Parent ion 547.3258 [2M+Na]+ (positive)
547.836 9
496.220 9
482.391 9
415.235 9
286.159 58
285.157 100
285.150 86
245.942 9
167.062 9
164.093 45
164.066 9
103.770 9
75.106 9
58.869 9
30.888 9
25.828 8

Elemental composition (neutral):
C15H22N2O2
Propose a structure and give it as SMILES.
N(CC)C(=O)N1CCCC1Cc1ccccc1OC
Instrument:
Bruker timsTOF Pro 2
CE:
60 eV
CCS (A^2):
224.9
